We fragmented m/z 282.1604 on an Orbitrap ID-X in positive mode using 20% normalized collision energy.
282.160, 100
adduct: [M+H]+
neutral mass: 281.1528
candidate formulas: C17H19N3O (+1.1 ppm), C7H17F2N9O (+2.5 ppm), C14H20FN3O2 (-3.0 ppm), C9H23N5O3S (+3.4 ppm), C15H24NO2P (-4.8 ppm); 6 CHNOPSFCl formulas within 5 ppm
formula: C17H19N3O
